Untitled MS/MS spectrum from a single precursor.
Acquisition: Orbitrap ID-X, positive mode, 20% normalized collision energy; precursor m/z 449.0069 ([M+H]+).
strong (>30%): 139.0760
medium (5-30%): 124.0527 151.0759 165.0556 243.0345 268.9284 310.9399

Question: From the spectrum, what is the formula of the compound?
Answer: C20H17BrO5S
Question: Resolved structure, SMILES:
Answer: COc1ccc(C(=O)CS(=O)(=O)c2ccc(Br)c3ccccc23)cc1OC
